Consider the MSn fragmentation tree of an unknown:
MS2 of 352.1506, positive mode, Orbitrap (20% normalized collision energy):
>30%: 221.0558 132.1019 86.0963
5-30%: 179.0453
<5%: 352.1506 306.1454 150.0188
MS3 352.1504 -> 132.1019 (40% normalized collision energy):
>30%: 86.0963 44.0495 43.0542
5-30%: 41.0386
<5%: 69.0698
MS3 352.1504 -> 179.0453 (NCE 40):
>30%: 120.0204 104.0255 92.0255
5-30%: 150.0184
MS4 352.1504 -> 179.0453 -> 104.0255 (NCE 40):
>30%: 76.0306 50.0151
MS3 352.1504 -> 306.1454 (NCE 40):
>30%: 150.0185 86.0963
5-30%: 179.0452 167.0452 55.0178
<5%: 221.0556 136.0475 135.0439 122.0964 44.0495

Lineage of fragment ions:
C16H22N3O6+ -(C10H8N2O4)-> C6H14NO2+
C16H22N3O6+ -(C8H15NO3)-> C8H7N2O3+ -(CH3N2O2)-> C7H4O+
C16H22N3O6+ -(CH2O2)-> C15H20N3O4+
Which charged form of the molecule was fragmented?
[M+H]+
Empirical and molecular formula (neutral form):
C16H21N3O6
Best-matching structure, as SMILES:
CC(C)CC(NC(=O)CCNC(=O)c1ccc([N+](=O)[O-])cc1)C(=O)O
